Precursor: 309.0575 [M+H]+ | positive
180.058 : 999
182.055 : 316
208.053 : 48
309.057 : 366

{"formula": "C13H13ClN4OS", "precursor_ion": "C13H14ClN4OS+", "fragments": "180.058 C10H11ClN+", "smiles": "O=C(CN1CCc2ccc(Cl)cc2C1)Nc1nncs1", "instrument": "Bruker timsTOF Pro 2", "collision_energy": "20 eV", "ccs": "171.0"}
